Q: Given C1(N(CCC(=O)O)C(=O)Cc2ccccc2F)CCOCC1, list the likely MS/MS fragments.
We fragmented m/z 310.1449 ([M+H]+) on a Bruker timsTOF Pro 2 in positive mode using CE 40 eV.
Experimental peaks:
70.0662 / 44 | 83.0299 / 31 | 84.0449 / 71 | 85.0655 / 34 | 90.0556 / 33 | 102.0559 / 100 | 109.0456 / 999 | 114.0918 / 194 | 154.0665 / 32 | 168.0827 / 29 | 174.1131 / 117
